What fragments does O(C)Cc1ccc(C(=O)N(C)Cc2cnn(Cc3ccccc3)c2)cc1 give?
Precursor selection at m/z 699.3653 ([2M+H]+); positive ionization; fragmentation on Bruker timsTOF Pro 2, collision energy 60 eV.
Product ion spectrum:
```text
91.054	100 C7H7+
149.060	80 C9H9O2+
171.092	48 C11H11N2+
318.161	17 C20H20N3O+
275.119	16 C18H15N2O+
132.080	13 C9H10N+
228.112	5 C13H14N3O+
290.166	4 C19H20N3+
65.039	3
119.049	3 C8H7O+
181.099	3
```
